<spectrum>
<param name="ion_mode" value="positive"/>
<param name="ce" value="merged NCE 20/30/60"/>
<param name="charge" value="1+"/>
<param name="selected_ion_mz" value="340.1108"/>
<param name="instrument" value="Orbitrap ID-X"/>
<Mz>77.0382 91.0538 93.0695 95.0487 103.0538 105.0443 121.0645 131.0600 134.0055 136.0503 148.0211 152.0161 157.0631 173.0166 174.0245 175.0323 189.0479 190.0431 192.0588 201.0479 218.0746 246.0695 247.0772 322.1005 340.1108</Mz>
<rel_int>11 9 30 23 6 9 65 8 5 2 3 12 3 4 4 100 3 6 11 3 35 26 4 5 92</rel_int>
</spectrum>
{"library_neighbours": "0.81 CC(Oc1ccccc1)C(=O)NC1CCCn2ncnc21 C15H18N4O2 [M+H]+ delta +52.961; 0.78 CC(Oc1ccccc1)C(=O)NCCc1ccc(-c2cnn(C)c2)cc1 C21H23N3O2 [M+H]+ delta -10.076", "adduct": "[M+H]+", "neutral_mass": "339.1041", "formula": "C18H17N3O2S", "fragments": "246.0695 C12H12N3OS+, 218.0746 C11H12N3S+, 192.0588 C9H10N3S+, 175.0323 C9H7N2S+, 121.0645 C8H9O+, 95.0487 C6H7O+, 93.0695 C7H9+, 77.0382 C6H5+", "diagnostic_ions": "77.0382 = phenyl", "smiles": "CC(Oc1ccccc1)C(=O)NCc1nccnc1-c1ccsc1"}
